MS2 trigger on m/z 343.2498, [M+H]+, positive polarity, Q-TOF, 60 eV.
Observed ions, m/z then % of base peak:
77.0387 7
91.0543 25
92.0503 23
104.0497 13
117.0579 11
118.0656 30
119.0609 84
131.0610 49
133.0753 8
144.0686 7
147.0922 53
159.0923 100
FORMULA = C20H30N4O
SMILES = CCn1c(CNC2CCN(C(=O)C(C)(C)C)CC2)nc2ccccc21
